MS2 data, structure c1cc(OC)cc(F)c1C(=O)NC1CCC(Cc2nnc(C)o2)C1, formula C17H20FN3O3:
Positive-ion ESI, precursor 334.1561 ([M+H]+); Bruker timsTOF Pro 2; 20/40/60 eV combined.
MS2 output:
mass/charge	intensity
77.039	2
95.030	6
110.017	7
153.035	100
165.103	6
209.073	2
334.157	19
